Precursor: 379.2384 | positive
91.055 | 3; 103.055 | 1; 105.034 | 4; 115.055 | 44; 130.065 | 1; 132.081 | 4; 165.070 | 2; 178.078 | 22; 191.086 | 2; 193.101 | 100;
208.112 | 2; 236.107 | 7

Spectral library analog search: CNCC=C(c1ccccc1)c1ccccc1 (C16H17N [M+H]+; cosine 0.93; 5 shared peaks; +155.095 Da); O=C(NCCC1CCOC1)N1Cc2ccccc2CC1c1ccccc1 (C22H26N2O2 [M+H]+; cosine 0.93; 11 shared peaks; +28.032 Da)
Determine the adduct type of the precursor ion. [M+H]+
What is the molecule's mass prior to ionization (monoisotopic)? 378.2307
Formula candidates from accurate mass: C24H30N2O2 (+1.0 ppm), C17H27FN8O (+5.1 ppm), C20H26N8 (+8.1 ppm); 36 CHNOPSFCl formulas within 10 ppm
Suggest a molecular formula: C24H30N2O2
Assigned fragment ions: 236.107 C16H14NO+, 193.101 C15H13+, 178.078 C14H10+, 132.081 C9H10N+, 115.055 C9H7+, 91.055 C7H7+
Indicative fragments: 91.055 = benzyl/tropylium
What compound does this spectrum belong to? N-[2-(2-methyloxan-4-yl)ethyl]-3-phenyl-1,2,3,4-tetrahydroisoquinoline-2-carboxamide
Structure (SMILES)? CC1CC(CCNC(=O)N2Cc3ccccc3CC2c2ccccc2)CCO1
Instrument: Bruker timsTOF Pro 2
CE: 40 eV
Collision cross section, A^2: 192.6
